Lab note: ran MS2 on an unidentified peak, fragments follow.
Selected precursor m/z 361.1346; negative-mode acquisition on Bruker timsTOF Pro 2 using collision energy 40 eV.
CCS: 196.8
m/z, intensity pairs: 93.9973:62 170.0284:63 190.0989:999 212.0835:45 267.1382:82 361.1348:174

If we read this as [M-H]-, the neutral should be 361.1346 + 1.0073 = 362.1419 Da.
Formula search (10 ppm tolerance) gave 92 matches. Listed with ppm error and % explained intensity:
C17H20ClFN6 -0.9 ppm, 100%
C19H23ClF4 -1.6 ppm, 100%
C17H22N4O3S +1.7 ppm, 100%
Fragment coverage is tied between C17H22N4O3S and C19H23ClF4; the assignment is C17H22N4O3S (+1.7 ppm, RDBE 9).
Given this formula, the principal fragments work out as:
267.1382 C16H17N3O-, loss of CH4NO2S
212.0835 C12H10N3O-, loss of C5H11NO2S
190.0989 C10H12N3O-, loss of C7H9NO2S
170.0284 C7H8NO2S-, loss of C10H13N3O
93.9973 CH4NO2S-, loss of C16H17N3O
Assign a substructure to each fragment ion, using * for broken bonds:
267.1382 *c1cccc(C(=O)Nc2cc(C3CCCCC3)[nH]n2)c1
190.0989 *C(=O)Nc1cc(C2CCCCC2)[nH]n1
170.0284 *c1cccc(S(=O)(=O)NC)c1
93.9973 *S(=O)(=O)NC
Record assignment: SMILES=CNS(=O)(=O)c1cccc(C(=O)Nc2cc(C3CCCCC3)[nH]n2)c1; formula=C17H22N4O3S
